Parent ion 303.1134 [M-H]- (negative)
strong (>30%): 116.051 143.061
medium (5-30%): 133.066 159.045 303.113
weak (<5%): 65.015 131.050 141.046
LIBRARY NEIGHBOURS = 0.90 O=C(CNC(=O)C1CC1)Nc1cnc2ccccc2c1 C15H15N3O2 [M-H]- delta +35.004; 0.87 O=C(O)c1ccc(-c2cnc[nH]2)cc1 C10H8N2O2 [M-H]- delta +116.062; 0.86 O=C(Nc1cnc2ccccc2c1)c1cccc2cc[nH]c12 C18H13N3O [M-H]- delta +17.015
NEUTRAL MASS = 304.1212
FORMULA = C19H16N2O2
SMILES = O=C(Nc1cnc2ccccc2c1)C1CCOc2ccccc21
INSTRUMENT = Orbitrap ID-X, MSn scans merged into one pseudo-MS2
COLLISION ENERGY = stepped or merged NCE 20/30/40/60
